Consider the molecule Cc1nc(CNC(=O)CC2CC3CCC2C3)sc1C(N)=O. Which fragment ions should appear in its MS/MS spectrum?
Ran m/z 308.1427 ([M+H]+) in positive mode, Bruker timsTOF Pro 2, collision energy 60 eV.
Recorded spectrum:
- tall, >30%: 95.0863,67.0550,127.0330,109.1017,155.0276,112.0221
- medium, 5-30%: 81.0704,100.0223,72.0037,83.0614,85.0110,86.0062
CCS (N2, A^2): 178.9
